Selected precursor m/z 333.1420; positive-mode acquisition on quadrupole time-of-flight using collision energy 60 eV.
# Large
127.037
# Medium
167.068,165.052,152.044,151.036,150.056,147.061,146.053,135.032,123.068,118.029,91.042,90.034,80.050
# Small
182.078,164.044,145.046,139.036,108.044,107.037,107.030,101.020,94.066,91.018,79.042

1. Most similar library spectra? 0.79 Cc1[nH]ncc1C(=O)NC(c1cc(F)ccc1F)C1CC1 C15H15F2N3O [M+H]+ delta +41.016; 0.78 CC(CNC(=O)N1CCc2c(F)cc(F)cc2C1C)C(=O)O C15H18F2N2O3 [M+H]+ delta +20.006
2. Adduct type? [M+H]+
3. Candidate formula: C18H18F2N2O2
4. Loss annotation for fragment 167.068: C8H10N2O2
5. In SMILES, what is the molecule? COc1ccc(CC(=O)N2CCCC2c2ccc(F)c(F)c2)nc1
